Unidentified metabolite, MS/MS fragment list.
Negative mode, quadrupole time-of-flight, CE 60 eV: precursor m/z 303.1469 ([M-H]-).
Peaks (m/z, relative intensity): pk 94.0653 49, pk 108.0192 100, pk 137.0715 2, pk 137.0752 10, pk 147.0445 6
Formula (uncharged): C15H20N4O3. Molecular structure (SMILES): c1cc(C)n(C)c1C(=O)Nc1ccn(C(CCC)C(=O)O)n1.
